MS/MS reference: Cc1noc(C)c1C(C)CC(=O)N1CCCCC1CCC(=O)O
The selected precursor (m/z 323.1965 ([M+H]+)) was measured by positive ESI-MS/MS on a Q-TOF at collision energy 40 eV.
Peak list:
large [30-100%]: 140.1075 | medium [5-30%]: 82.0654; 124.0761; 158.1178 | small [0-5%]: 122.0966; 123.0806
